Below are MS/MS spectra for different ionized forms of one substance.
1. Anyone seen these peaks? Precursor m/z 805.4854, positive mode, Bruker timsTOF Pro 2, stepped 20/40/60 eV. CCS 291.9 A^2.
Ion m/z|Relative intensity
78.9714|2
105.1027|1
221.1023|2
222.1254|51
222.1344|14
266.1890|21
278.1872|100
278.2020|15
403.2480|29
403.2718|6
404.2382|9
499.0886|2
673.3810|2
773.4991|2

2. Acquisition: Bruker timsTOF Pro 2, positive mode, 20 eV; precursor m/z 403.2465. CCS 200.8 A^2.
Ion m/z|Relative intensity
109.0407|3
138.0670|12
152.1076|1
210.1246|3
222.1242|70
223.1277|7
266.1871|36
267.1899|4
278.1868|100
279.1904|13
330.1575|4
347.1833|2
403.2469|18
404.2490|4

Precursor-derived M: 402.2391 from 805.4854 as [2M+H]+; 402.2392 from 403.2465 as [M+H]+.
Formula	C20H30N6O3
Fragments	from the [2M+H]+ precursor, 278.1872 C15H24N3O2+; 222.1254 C11H16N3O2+
Smiles	COCCn1cc(C2C(CNC(=O)c3c[nH]c(C)n3)CC(=O)N2C(C)(C)C)cn1
